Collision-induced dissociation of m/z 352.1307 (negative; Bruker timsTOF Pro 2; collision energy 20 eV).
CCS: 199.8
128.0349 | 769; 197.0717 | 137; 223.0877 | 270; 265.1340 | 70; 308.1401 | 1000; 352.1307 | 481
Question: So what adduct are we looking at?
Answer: [M-H]-
Question: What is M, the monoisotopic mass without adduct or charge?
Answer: 353.1376
Question: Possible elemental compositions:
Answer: C19H19N3O4 (+1.2 ppm), C11H23N5O6S (+3.0 ppm), C11H24Cl2F3N5 (+5.4 ppm), C15H15N9O2 (+8.8 ppm); 68 CHNOPSFCl formulas within 10 ppm
Question: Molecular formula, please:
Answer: C19H19N3O4
Question: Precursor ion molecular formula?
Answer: C19H18N3O4-
Question: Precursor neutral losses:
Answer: CO2 (carbon dioxide) to 308.1401
Question: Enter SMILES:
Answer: CC(NC(=O)C1(C(=O)O)CC1)c1ccc(NC(=O)c2ccncc2)cc1
